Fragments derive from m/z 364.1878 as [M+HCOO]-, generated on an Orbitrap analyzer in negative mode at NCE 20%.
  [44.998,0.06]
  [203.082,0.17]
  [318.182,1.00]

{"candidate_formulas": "C17H25N3O3 (0.0 ppm), C12H26ClN7O (+2.7 ppm), C11H26N7O2P (+3.3 ppm), C12H25F4N3O2 (+4.1 ppm); 8 CHNOPSFCl formulas within 5 ppm", "formula": "C17H25N3O3", "precursor_ion": "C18H26N3O5-", "groups": "amide, urea, benzene ring", "smiles": "CCCNC(=O)c1cccc(NC(=O)N2CCOCC(C)C2)c1"}
